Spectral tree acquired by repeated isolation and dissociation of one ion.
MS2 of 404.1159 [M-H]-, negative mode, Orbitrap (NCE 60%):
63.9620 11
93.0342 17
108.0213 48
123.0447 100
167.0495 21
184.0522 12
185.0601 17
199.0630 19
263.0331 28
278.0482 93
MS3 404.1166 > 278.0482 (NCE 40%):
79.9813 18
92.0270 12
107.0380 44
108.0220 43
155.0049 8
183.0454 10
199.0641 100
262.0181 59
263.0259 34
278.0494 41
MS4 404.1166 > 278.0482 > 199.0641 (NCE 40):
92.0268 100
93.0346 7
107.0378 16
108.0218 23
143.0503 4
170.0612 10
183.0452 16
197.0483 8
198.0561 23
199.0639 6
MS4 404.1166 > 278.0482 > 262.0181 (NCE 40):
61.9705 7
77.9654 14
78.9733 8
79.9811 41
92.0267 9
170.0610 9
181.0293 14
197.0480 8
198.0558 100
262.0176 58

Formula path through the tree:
C20H22NO6S- -(C7H10O2)-> C13H12NO4S- -(CH4)-> C12H8NO4S-
Q: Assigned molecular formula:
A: C20H23NO6S
Q: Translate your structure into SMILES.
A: COc1ccccc1Oc1ccc(S(=O)(=O)NC2(C(=O)O)CCCCC2)cc1
